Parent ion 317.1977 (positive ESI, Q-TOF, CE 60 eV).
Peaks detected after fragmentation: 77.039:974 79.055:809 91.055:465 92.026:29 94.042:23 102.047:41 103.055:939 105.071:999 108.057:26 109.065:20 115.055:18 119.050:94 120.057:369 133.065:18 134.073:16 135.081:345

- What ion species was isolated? [M+H]+
- Which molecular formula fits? C17H24N4O2
- Compound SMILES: CCCC(=O)Nc1nnn(CCc2ccc(OC)cc2)c1CC
